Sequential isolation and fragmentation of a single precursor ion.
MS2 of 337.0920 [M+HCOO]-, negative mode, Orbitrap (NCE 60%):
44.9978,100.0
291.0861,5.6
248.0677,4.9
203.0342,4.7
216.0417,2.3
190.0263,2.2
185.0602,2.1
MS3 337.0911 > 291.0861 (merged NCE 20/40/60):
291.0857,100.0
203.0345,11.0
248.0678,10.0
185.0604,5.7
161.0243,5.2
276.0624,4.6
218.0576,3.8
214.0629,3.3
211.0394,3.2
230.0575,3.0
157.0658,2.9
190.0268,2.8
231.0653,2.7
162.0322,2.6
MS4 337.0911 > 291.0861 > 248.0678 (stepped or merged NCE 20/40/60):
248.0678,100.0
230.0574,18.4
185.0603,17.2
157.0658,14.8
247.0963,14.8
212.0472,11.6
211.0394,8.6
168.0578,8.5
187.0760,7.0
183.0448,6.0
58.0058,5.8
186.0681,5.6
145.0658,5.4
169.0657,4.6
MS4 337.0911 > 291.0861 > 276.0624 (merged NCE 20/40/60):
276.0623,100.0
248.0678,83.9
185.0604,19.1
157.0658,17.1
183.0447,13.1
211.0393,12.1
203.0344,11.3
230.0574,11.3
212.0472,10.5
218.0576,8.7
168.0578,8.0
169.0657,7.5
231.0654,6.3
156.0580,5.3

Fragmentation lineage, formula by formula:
C16H17O8- -(CH2O2)-> C15H15O6- -(C2H3O)-> C13H12O5-
C16H17O8- -(CH2O2)-> C15H15O6- -(CH3)-> C14H12O6-
formula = C15H16O6
np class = Shikimates and Phenylpropanoids; Coumarins; Isocoumarins
smiles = COc1cc(O)c2c(c1)C1=CC(O)C(O)CC1(C)OC2=O
name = Altenuene
main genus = Alternaria
